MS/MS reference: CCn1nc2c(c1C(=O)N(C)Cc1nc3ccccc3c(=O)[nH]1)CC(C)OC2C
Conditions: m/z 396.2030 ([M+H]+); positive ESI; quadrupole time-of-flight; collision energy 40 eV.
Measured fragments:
**large (over 30%)** 163.087 [C9H11N2O+], 207.113 [C11H15N2O2+], 189.103 [C11H13N2O+], 161.108 [C10H13N2+]
**medium (5 to 30%)** 135.055 [C7H7N2O+], 133.076 [C8H9N2+], 147.056 [C8H7N2O+], 161.072 [C9H9N2O+]
CCS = 201.0
